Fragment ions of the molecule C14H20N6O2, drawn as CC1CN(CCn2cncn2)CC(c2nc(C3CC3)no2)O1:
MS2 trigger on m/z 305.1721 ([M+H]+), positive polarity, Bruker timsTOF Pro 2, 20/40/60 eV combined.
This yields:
98.0969	124 "C6H12N+";
126.0918	123 "C7H12NO+";
236.1401	1000 "C12H18N3O2+";
305.1728	83 "C14H21N6O2+"
